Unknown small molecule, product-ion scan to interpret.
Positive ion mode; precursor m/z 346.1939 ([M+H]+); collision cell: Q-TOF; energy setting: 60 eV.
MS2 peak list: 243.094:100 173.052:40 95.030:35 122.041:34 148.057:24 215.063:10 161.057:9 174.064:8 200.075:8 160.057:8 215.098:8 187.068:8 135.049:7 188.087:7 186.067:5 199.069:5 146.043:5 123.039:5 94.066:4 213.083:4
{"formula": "C19H24FN3O2", "smiles": "CCCC(O)CNC(=O)c1nn(-c2ccc(F)cc2)c2c1CCCC2"}
